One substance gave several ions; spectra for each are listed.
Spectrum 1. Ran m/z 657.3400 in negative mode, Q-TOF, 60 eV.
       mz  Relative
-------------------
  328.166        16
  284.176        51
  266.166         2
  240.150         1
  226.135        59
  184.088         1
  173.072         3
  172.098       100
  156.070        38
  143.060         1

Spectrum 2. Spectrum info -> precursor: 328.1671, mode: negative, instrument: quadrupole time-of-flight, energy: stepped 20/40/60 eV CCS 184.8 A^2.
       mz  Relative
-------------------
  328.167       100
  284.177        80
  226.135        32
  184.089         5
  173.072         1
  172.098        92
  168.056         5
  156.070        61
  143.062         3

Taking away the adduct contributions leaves 329.1736 from 657.3400 as [2M-H]-; 329.1744 from 328.1671 as [M-H]-.
formula	C18H23N3O3
fragments	from the [2M-H]- precursor, 328.166 C18H22N3O3-; 284.176 C17H22N3O-; 226.135 C14H16N3-; 172.098 C8H14NO3-; 156.070 C10H8N2-
smiles	CC1(C)CN(Cc2cc(-c3ccccc3)n[nH]2)CC(CC(=O)O)O1
